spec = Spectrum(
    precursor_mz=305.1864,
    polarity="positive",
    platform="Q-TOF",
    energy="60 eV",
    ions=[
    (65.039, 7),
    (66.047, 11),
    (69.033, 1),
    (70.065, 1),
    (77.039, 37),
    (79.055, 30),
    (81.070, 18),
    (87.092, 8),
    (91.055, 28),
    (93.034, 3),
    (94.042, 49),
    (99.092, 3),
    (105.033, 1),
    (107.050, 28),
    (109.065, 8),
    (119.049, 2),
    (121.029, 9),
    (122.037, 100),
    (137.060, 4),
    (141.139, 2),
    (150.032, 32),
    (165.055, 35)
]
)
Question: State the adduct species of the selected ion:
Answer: [M+H]+
Question: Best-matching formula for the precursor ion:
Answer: C17H25N2O3+
Question: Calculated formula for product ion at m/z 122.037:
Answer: C7H6O2+
Question: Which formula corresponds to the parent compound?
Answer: C17H24N2O3
Question: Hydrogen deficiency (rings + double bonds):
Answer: 7
Question: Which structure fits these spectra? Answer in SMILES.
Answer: COc1cc(C)cc(C(=O)N2CCN(CC3CC3)CC2)c1O
